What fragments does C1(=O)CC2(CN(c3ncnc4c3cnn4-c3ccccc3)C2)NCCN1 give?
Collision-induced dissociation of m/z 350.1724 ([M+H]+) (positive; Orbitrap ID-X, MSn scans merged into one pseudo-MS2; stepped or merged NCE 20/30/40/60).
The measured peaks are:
big peaks (above 30% of base peak)	44.0495 97.0759 185.0822 212.0931 235.0979 262.1087 290.1037 350.1716
